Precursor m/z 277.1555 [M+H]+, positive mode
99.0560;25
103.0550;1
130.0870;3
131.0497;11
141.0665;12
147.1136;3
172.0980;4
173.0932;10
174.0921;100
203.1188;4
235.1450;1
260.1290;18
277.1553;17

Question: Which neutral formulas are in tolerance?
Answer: C8H20N8OS (+0.5 ppm), C15H20N2O3 (+3.0 ppm), C13H17FN6 (-6.0 ppm); 14 CHNOPSFCl formulas within 10 ppm
Question: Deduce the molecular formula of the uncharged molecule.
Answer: C15H20N2O3
Question: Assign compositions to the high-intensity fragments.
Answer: 260.1290 C15H18NO3+, 203.1188 C12H15N2O+, 174.0921 C11H12NO+, 173.0932 C7H13N2O3+, 172.0980 C8H14NO3+, 141.0665 C6H9N2O2+, 131.0497 C9H7O+, 99.0560 C4H7N2O+
Question: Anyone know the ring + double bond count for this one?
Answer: 7
Question: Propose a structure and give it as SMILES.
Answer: COC(=O)CCN1CCNC(=O)CC1c1ccccc1
Question: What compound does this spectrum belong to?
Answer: methyl 3-(5-oxo-7-phenyl-1,4-diazepan-1-yl)propanoate
Question: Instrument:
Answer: Bruker timsTOF Pro 2
Question: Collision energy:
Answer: 20 eV
Question: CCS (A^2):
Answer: 163.0
